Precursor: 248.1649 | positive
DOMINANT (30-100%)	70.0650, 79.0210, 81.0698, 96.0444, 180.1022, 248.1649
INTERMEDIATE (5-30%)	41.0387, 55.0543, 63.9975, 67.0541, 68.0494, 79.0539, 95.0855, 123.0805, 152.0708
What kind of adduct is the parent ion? [M+H-2H2O]+
Mass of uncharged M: 283.1784
Predicted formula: C15H25NO4
Which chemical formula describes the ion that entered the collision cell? C15H22NO2+
What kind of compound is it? Carbonyl compounds
Structure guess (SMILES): CC(C(=O)CCCCC(O)C(C)O)C(=O)N1C=CCC1
Instrument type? Orbitrap ID-X, MSn scans merged into one pseudo-MS2
Which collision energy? merged NCE 20/30/40/60
